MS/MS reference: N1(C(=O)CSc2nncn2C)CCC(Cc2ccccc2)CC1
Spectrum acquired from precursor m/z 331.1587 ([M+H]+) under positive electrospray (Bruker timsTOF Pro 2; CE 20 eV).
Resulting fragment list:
156.0234/100% C5H6N3OS+,
331.1592/20% C17H23N4OS+,
176.1441/7% C12H18N+,
158.0197/5%
